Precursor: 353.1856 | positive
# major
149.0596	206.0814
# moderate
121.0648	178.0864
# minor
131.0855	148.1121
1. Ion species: [M+H]+
2. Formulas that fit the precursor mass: C21H24N2O3 (-1.0 ppm), C16H24F4N2O2 (+2.6 ppm), C16H33ClN2S2 (+2.7 ppm), C14H21FN8O2 (+3.3 ppm); 22 CHNOPSFCl formulas within 5 ppm
3. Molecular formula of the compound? C21H24N2O3
4. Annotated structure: CCOc1ccccc1C(=O)NCC(=O)NC1CC(c2ccccc2)C1
5. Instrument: Orbitrap ID-X
6. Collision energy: NCE 20%
